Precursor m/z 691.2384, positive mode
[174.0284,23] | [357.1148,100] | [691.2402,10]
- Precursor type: [2M+Na]+
- What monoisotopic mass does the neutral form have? 334.1241
- Best-fit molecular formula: C16H16F2N4O2
- Precursor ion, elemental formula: C32H32F4N8NaO4+
- Instrument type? Bruker timsTOF Pro 2
- Collision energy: stepped 20/40/60 eV
- Collision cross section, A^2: 255.3
